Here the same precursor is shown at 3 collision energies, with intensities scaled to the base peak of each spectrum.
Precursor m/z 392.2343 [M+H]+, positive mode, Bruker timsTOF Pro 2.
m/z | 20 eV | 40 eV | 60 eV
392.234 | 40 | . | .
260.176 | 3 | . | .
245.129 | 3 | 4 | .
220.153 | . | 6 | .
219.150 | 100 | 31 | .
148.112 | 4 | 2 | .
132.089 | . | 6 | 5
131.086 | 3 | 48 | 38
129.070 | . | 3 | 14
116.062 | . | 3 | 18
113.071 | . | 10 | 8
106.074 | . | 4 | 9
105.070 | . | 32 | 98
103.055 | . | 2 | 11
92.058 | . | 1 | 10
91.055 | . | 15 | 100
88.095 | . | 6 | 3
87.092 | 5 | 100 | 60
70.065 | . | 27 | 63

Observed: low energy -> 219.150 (C13H19N2O+) base peak; high energy -> 91.055 (C7H7+) base peak.
Fragment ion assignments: 219.150 C13H19N2O+, 131.086 C10H11+, 129.070 C10H9+, 116.062 C9H8+, 105.070 C8H9+, 103.055 C8H7+, 91.055 C7H7+, 87.092 C4H11N2+
MolecularFormula: C24H29N3O2
Predicted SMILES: O=C(NC1CCN(C(=O)CCc2ccccc2)C1)NC1CCC1c1ccccc1
